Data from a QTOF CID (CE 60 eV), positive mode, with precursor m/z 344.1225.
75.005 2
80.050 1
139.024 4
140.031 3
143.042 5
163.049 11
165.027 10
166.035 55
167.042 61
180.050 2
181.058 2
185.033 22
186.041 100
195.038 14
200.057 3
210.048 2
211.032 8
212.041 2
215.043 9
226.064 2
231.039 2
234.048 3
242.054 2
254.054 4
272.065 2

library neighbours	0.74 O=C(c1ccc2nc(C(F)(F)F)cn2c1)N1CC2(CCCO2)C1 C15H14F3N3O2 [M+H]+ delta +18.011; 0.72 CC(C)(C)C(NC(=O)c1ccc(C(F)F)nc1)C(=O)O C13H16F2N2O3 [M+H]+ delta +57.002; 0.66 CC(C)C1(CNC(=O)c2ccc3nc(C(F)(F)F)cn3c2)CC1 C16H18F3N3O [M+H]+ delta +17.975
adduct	[M+H]+
neutral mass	343.1144
formula	C15H16F3N3O3
precursor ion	C15H17F3N3O3+
smiles	O(C)C1CC(CO)N(C(=O)c2ccc3nc(C(F)(F)F)cn3c2)C1
